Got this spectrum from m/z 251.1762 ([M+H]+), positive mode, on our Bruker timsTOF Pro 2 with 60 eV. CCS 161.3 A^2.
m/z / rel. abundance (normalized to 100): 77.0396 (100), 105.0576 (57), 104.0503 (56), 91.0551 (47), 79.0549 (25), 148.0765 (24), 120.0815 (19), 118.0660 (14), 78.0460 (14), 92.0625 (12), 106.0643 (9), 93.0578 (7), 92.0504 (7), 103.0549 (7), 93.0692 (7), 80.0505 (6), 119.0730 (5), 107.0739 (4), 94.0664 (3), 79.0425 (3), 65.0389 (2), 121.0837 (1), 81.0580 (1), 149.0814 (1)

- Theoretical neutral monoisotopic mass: 250.1681
- Annotated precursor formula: C14H23N2O2+
- Fragment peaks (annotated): 105.0576 C7H7N+; 104.0503 C7H6N+; 91.0551 C7H7+; 79.0549 C6H7+; 77.0396 C6H5+
- Assignment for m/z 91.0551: C7H7+
- What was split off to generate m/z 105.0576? C7H16NO2
- Informative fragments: 77.0396 = phenyl
- MolecularFormula: C14H22N2O2
- Compute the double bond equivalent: 5
- Substructures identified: amide, alcohol, aniline nitrogen, benzene ring
- Can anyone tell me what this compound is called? 4-(dimethylamino)-N-[(2S)-1-hydroxy-3-methylbutan-2-yl]benzamide
- Identify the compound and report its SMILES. CC(C)C(CO)NC(=O)c1ccc(N(C)C)cc1
